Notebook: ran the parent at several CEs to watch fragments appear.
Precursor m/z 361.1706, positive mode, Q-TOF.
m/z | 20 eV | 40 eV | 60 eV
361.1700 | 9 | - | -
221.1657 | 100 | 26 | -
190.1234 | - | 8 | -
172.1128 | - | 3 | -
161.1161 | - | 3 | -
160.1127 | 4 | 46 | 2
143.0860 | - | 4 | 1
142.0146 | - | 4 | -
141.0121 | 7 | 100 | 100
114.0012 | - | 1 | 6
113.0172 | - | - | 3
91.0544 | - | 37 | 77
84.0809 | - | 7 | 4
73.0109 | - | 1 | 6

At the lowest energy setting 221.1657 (C13H21N2O+) is the base peak; at the highest, 141.0121 (C5H5N2OS+) is.
ADDUCT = [M+H]+
FRAGMENTS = 221.1657 C13H21N2O+; 160.1127 C11H14N+; 141.0121 C5H5N2OS+; 91.0544 C7H7+
FORMULA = C18H24N4O2S
SMILES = Cc1cnc(NC(=O)N(C)CC2(O)CCN(Cc3ccccc3)C2)s1
